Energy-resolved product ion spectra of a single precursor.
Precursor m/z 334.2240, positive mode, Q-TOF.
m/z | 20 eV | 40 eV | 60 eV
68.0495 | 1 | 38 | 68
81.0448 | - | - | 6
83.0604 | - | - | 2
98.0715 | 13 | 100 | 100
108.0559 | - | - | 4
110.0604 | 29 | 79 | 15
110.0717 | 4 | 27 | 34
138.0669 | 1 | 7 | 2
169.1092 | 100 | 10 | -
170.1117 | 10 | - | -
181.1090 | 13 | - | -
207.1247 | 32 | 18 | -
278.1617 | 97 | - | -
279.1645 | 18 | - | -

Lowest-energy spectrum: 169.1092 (C7H13N4O+) on top. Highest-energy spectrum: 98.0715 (C4H8N3+) on top.
- What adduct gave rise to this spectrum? [M+H]+
- Which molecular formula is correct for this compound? C17H27N5O2
- Annotation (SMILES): CC(C)(C)n1nc(C)cc1NC(=O)CN(C)Cc1c(C)noc1C
